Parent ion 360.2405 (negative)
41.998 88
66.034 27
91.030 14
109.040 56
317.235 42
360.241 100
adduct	[M-H]-
formula	C19H31N5O2
diagnostic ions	41.998 = cyanate
groups	amide, tertiary amine, piperidine
smiles	CN1CCC(N2CCC(CCNC(=O)c3ccc(C(N)=O)[nH]3)CC2)CC1
instrument	Orbitrap ID-X
collision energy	NCE 45
